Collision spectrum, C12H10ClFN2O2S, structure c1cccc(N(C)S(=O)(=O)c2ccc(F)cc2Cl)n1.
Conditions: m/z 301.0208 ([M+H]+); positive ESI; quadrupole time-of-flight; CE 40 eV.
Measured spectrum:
+++ (30-100%) at m/z 79.042	80.050	107.061	108.069.
+ (0-5%) at m/z 78.034.
CCS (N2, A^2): 153.5
